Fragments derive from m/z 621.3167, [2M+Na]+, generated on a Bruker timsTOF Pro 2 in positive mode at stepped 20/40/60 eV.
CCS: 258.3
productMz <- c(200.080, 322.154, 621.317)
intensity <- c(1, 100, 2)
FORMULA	C17H21N3O2
SMILES	N#CCCCOc1cccnc1NC(=O)C1CC2CCC1C2
